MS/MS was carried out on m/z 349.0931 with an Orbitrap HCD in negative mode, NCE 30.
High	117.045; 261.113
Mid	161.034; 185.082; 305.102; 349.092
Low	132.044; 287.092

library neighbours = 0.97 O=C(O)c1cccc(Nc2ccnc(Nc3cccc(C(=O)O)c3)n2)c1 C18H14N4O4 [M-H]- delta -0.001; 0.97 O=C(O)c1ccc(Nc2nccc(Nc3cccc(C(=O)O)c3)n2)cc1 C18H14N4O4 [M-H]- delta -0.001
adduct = [M-H]-
candidate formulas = C20H21Cl2F (-0.2 ppm), C11H11FN10O3 (+1.2 ppm), C18H17ClF2N2O (+1.8 ppm), C18H22O3S2 (-1.9 ppm), C18H14N4O4 (-3.2 ppm); 51 CHNOPSFCl formulas within 5 ppm
formula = C18H14N4O4
fragments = 305.102 C17H13N4O2-; 261.113 C16H13N4-
smiles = O=C(O)c1ccc(Nc2ccnc(Nc3cccc(C(=O)O)c3)n2)cc1
